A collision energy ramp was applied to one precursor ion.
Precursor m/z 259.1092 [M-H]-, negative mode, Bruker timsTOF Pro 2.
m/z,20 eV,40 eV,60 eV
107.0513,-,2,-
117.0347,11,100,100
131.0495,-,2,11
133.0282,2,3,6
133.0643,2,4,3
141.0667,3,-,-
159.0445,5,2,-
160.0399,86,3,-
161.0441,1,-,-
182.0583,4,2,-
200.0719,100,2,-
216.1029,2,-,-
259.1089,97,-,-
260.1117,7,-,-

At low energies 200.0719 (C12H10NO2-) dominates the spectrum; 117.0347 (C8H5O-) does so at high energies.
FRAGMENTS	200.0719 C12H10NO2-; 160.0399 C9H6NO2-; 117.0347 C8H5O-
FORMULA	C14H16N2O3
SMILES	CC(C)(CC(N)=O)NC(=O)c1coc2ccccc12
